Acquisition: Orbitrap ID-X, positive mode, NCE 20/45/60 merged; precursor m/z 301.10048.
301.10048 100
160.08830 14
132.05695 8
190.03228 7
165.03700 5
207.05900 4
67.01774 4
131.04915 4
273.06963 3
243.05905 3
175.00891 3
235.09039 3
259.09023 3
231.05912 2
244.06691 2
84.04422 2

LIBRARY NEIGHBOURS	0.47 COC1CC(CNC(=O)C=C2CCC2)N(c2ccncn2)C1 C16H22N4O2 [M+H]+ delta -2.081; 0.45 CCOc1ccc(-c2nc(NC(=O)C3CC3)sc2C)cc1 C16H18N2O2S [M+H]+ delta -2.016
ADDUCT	[M+H]+
NEUTRAL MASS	300.0932
FORMULA	C16H16N2O2S
FRAGMENTS	273.06963 C14H13N2O2S+
NEUTRAL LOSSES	C2H4 (ethylene) to 273.06963
NAME	3-(4-ethoxyphenyl)-2,5-dimethyl-7H-[1,3]thiazolo[3,2-a]pyrimidin-7-one
SMILES	CCOc1ccc(-c2c(C)sc3nc(=O)cc(C)n23)cc1
